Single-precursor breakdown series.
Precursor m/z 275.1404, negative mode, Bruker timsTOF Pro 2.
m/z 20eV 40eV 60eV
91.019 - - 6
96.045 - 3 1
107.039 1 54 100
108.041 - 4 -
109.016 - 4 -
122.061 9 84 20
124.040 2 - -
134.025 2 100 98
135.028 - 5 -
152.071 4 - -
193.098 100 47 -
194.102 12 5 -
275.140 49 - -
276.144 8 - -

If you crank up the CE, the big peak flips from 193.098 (C10H13N2O2-) to 107.039 (C6H5NO-).
State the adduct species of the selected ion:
[M-H-H2O]-
Empirical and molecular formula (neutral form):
C15H22N2O4
In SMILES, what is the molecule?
COC(=O)c1ccc(C(C)N2CC3OCCN(C)C3C2)o1
